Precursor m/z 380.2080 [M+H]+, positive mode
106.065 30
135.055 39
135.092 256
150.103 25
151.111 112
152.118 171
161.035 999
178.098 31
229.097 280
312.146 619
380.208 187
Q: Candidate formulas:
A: C21H25N5O2 (-0.3 ppm), C21H33NOS2 (+1.0 ppm), C16H25F4N5O (+3.2 ppm); 21 CHNOPSFCl formulas within 5 ppm
Q: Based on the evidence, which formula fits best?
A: C21H25N5O2
Q: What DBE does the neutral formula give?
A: 12
Q: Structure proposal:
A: CN(C)c1cc(CNC(=O)c2ccc3c(c2)[nH]c(=O)n3C2CCCC2)ccn1
Q: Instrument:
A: Orbitrap ID-X
Q: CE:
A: 45% (normalized)
